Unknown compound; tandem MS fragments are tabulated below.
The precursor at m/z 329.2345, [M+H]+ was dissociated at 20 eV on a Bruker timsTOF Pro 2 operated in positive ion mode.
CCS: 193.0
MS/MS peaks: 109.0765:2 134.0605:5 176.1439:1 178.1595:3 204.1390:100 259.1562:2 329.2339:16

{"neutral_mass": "328.2263", "precursor_ion": "C19H29N4O+", "fragments": "204.1390 C13H18NO+; 134.0605 C8H8NO+", "formula": "C19H28N4O", "groups": "amide; aniline nitrogen; benzene ring; pyrazole", "name": "3-[(2,2-dimethylpropyl)amino]-2-methyl-N-[2-(1-methyl-1H-pyrazol-4-yl)ethyl]benzamide", "smiles": "Cc1c(NCC(C)(C)C)cccc1C(=O)NCCc1cnn(C)c1"}
